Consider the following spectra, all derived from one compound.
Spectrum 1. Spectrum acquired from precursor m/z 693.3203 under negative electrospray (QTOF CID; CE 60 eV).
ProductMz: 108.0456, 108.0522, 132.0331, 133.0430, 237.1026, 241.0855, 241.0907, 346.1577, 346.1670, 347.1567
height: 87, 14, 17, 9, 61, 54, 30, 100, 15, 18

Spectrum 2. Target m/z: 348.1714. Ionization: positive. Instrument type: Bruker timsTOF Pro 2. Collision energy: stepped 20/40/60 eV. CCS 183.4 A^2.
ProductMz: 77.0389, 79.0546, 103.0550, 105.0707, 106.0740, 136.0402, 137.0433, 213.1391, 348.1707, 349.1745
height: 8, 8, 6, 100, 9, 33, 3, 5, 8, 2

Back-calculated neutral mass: 347.1638 from 693.3203 as [2M-H]-; 347.1641 from 348.1714 as [M+H]+.
FORMULA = C21H21N3O2
FRAGMENTS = from the [2M-H]- precursor, 346.1577 C21H20N3O2-, 237.1026 C15H13N2O-, 108.0456 C6H6NO-
SMILES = Cc1ccccc1CNc1ccccc1NC(=O)c1c[nH]c(=O)cc1C
